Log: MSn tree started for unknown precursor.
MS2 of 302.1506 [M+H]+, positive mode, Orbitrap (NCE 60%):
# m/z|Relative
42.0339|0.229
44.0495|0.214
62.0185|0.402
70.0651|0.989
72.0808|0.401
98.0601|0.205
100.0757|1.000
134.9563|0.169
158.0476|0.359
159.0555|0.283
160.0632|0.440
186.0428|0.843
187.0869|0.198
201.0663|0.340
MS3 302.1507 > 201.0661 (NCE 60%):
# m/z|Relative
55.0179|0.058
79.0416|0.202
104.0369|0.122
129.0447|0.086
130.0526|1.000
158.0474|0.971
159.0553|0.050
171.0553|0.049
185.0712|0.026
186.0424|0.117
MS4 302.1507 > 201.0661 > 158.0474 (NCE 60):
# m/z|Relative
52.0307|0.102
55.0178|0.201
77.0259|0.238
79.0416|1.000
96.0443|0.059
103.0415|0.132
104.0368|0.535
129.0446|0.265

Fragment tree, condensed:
C16H20N3O3+ -(C5H11NO)-> C11H9N2O2+ -(C2H3O)-> C9H6N2O+
- Best-fit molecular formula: C16H19N3O3
- Structural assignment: COc1ccc(NC(=O)C2CN(C)CCO2)c2cccnc12
